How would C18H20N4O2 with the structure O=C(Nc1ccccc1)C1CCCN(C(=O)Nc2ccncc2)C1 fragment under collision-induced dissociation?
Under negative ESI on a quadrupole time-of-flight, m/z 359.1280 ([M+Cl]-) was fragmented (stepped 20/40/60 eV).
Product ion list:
* 92.0512 = 11 (C6H6N-)
* 203.1193 = 100 (C12H15N2O-)
* 323.1517 = 31 (C18H19N4O2-)
